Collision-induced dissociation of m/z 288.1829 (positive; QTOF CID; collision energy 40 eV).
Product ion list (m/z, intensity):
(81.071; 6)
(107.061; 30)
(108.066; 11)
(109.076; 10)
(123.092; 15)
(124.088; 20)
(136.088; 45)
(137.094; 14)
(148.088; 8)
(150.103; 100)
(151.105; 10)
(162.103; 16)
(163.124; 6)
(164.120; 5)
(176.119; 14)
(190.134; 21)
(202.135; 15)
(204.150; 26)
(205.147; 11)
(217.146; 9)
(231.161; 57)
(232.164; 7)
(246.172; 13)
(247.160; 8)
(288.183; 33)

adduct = [M+H]+
formula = C15H21N5O
groups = aniline nitrogen; piperidine; pyrimidine
smiles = Cc1ncc(C)c(N2CCCC(Cc3noc(C)n3)C2)n1
